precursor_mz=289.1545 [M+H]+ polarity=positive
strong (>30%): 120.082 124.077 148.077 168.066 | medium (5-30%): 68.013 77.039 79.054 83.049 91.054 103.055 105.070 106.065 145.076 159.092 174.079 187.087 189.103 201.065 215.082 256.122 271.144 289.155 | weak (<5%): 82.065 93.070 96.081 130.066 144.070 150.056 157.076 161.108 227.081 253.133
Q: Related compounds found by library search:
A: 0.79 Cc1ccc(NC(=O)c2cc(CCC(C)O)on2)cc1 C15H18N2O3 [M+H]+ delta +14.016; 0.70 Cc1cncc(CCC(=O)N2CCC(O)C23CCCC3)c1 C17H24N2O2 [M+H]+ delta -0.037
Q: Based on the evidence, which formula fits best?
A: C16H20N2O3
Q: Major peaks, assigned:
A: 271.144 C16H19N2O2+; 189.103 C11H13N2O+; 168.066 C8H10NO3+; 148.077 C9H10NO+; 124.077 C7H10NO+; 120.082 C8H10N+; 105.070 C8H9+; 77.039 C6H5+
Q: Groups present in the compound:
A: amide; alcohol; benzene ring
Q: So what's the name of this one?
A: N-(2,4-dimethylphenyl)-5-(3-hydroxybutyl)-1,2-oxazole-3-carboxamide
Q: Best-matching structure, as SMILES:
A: Cc1ccc(NC(=O)c2cc(CCC(C)O)on2)c(C)c1
Q: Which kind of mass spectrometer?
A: Bruker timsTOF Pro 2
Q: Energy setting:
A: stepped 20/40/60 eV
Q: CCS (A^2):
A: 174.4
